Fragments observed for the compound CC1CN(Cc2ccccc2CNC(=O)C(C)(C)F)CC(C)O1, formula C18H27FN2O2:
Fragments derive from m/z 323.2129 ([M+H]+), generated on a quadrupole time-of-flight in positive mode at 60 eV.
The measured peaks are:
77.039 152 C3H6FO+
91.055 336 C7H7+
93.070 624
103.055 65 C8H7+
105.070 106 C8H9+
118.066 274 C8H8N+
120.081 999 C8H10N+
160.113 53
CCS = 174.8
